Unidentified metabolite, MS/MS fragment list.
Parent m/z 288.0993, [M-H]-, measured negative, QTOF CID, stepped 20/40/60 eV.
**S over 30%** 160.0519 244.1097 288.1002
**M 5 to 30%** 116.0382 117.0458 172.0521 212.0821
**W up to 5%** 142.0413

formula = C14H15N3O4
smiles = COC1(C(=O)O)CCN(C(=O)c2ccc3[nH]ncc3c2)C1
